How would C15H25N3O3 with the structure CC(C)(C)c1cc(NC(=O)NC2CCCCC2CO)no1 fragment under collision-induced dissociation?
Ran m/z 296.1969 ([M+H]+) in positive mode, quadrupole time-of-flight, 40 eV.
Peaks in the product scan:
| 67.054 | 6 | "C5H7+";
| 85.039 | 3 | "C3H5N2O+";
| 86.097 | 5 | "C5H12N+";
| 93.070 | 4 | "C7H9+";
| 95.086 | 51 | "C7H11+";
| 98.097 | 4 | "C6H12N+";
| 112.112 | 4 | "C7H14N+";
| 113.107 | 4 | "C6H13N2+";
| 130.123 | 10 | "C7H16NO+";
| 141.103 | 77 | "C7H13N2O+";
| 167.082 | 100 | "C8H11N2O2+";
| 184.109 | 10 | "C8H14N3O2+"
CCS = 176.0
